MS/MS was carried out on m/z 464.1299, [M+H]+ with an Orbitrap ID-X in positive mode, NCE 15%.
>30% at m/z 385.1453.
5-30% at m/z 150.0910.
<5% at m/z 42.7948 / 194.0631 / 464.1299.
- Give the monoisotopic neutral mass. 463.1236
- Formulas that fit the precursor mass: C14H25ClF6N3O3P (0.0 ppm), C22H15F6N5 (-1.2 ppm), C21H25N3O5S2 (-2.0 ppm), C19H25ClF2N3O4P (-2.8 ppm), C15H20F6N5O3P (+3.9 ppm); 149 CHNOPSFCl formulas within 5 ppm
- Provide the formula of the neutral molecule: C21H25N3O5S2
- Which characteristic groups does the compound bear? amide; methoxy; aniline nitrogen; sulfonamide; thioether; benzene ring
- Structure, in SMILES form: N(N=Cc1ccc(OC2CSC2)cc1)C(=O)C(C)N(c1ccc(OC)cc1)S(C)(=O)=O
